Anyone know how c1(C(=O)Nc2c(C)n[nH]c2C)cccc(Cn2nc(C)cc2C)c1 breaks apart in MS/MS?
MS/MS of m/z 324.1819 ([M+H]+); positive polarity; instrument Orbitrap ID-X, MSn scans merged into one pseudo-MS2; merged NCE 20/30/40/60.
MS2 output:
peakList <- data.frame(peak_mz = c(324.1819, 231.1128, 228.1131, 213.1022, 185.1072, 136.0503, 119.0490, 118.0409, 109.0759, 109.0647, 91.0541, 90.0461, 89.0384, 69.0446, 68.0130, 65.0385, 42.0338, 40.0182),
  intensity = c(80, 14, 37, 25, 12, 100, 23, 31, 10, 15, 32, 37, 18, 57, 55, 22, 19, 5))
